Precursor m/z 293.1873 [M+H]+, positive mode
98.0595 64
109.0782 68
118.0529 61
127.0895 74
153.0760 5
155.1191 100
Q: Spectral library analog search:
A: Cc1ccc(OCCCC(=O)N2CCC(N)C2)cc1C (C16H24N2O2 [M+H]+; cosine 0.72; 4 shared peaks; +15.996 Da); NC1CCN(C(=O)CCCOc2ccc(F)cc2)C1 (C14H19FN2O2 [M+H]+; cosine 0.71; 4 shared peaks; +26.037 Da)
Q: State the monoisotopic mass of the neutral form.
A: 292.1787
Q: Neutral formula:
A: C16H24N2O3
Q: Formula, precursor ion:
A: C16H25N2O3+
Q: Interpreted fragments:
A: 155.1191 C8H15N2O+; 127.0895 C6H11N2O+; 109.0782 C6H9N2+; 98.0595 C5H8NO+
Q: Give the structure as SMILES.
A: CCOc1ccccc1OCCCC(=O)N1CCC(N)C1
Q: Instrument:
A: Bruker timsTOF Pro 2
Q: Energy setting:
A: 40 eV
